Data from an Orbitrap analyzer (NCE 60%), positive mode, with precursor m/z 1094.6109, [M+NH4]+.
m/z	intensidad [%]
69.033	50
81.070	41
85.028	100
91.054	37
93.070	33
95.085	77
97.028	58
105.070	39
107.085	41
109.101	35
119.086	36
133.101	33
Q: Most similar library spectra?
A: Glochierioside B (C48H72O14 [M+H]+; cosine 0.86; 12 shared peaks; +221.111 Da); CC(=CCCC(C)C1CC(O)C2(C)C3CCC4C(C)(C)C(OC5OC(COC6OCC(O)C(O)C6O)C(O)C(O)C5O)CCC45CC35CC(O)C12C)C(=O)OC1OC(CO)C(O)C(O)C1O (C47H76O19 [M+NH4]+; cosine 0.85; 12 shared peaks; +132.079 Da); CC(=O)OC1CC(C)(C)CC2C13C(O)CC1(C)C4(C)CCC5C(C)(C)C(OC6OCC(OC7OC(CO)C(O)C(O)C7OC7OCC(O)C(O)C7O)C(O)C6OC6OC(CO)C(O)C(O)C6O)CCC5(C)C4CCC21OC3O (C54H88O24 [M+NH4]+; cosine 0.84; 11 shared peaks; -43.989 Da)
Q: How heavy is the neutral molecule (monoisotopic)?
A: 1076.5767
Q: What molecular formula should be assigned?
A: C53H88O22
Q: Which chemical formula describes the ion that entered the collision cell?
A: C53H92NO22+
Q: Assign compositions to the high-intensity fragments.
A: 97.028 C5H5O2+; 85.028 C4H5O2+; 69.033 C4H5O+
Q: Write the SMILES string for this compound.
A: O1C(CO)C(O)C(O)C(O)C1OCC12CCC(C)(C)CC1C1=CCC3C4(C)CCC(OC5OC(COC6OC(COC7OCC(O)C(O)C7O)C(O)C(O)C6O)C(O)C(O)C5O)C(C)(C)C4CCC3(C)C1(C)CC2O
Q: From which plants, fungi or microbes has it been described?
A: Gymnema sylvestre
